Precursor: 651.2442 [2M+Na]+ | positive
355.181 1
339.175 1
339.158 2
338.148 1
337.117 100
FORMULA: C17H18N2O4
PRECURSOR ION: C34H36N4NaO8+
INSTRUMENT: Bruker timsTOF Pro 2
COLLISION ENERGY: 40 eV
CCS: 254.2
